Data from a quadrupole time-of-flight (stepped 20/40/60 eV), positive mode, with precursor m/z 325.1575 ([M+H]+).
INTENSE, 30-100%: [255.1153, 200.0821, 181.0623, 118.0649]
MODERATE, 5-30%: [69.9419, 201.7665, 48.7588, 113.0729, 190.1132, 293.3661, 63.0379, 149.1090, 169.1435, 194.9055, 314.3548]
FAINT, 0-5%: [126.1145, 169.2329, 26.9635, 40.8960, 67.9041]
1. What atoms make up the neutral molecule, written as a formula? C16H24N2O3S
2. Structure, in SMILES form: CCS(=O)(=O)c1ccc(N2CCN(C(=O)C(C)C)CC2)cc1
